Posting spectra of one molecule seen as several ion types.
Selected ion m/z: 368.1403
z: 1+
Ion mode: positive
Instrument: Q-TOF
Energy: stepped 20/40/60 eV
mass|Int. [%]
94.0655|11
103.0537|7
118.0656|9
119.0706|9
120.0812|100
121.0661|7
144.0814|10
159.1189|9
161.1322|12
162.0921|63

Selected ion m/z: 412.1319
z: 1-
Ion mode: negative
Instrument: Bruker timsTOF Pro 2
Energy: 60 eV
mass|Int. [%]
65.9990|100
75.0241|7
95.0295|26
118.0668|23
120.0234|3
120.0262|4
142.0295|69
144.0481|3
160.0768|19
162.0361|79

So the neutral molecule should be 367.1330 from 368.1403 as [M+H]+; 367.1337 from 412.1319 as [M+HCOO]-.
Q: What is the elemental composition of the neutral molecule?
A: C20H18FN3O3
Q: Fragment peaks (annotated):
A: from the [M+H]+ precursor, 120.0812 C8H10N+; 118.0656 C8H8N+; 103.0537 C8H7+; 94.0655 C6H8N+
Q: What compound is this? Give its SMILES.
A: CC(=O)Nc1cccc(C(C)NC(=O)c2cc(-c3ccccc3F)on2)c1
